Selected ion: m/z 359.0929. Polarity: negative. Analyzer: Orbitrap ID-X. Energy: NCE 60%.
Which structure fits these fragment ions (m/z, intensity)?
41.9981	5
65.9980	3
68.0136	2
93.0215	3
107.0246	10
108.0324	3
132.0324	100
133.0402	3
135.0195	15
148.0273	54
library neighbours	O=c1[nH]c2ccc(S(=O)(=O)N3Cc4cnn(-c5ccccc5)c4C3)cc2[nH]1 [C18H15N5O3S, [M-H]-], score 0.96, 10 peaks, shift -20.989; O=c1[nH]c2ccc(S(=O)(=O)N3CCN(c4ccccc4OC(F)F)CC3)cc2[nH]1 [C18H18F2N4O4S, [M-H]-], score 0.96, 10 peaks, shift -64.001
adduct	[M-H]-
neutral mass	360.1005
formula	C15H16N6O3S
groups	sulfonamide; benzene ring; piperazine; imidazole
smiles	O=c1[nH]c2ccc(S(=O)(=O)N3CCN(c4cccnn4)CC3)cc2[nH]1
